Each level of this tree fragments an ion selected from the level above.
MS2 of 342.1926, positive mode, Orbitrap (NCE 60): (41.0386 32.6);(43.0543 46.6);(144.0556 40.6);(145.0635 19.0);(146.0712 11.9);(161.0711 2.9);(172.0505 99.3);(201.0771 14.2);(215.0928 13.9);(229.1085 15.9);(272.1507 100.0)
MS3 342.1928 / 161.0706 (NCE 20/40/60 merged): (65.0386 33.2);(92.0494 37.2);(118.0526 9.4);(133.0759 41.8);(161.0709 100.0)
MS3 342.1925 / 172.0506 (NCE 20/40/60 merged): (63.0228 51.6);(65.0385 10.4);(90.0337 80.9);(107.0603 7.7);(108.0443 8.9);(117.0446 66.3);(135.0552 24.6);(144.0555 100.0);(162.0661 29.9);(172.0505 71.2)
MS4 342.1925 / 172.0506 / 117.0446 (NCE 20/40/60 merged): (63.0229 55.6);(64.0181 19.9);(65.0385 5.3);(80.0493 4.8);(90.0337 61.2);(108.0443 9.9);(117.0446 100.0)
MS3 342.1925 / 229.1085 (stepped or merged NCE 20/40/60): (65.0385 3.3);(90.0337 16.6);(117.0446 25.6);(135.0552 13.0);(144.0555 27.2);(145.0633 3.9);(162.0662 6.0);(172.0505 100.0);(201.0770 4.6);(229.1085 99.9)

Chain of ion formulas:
C18H24N5O2+, minus C9H15N3O gives C9H9N2O+
C18H24N5O2+, minus C9H18N2O gives C9H6N3O+, minus C2HNO gives C7H5N2+
C18H24N5O2+, minus C6H11NO gives C12H13N4O+
Q: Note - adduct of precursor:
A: [M+H]+
Q: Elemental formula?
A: C18H23N5O2
Q: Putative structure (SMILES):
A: CC(C)C(=O)N1CCCN(C(=O)c2ccnc(-n3ccnc3)c2)CC1
